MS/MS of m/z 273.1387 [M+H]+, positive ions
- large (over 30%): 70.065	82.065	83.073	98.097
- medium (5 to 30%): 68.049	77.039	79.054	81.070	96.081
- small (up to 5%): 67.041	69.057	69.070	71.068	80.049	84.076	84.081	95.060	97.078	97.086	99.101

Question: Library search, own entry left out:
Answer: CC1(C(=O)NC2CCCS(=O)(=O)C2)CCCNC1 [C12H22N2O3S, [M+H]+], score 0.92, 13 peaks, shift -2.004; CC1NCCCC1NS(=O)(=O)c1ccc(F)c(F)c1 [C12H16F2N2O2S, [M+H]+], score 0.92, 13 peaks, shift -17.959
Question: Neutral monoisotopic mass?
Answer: 272.1307
Question: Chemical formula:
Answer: C11H20N4O2S
Question: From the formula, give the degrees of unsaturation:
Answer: 4
Question: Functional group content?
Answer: secondary amine; sulfonamide; piperidine; pyrazole
Question: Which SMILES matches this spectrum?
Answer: Cc1cnn(C)c1S(=O)(=O)NC1CCCNC1C
Question: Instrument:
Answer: Bruker timsTOF Pro 2
Question: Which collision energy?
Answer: 60 eV
Question: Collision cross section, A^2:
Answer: 159.4
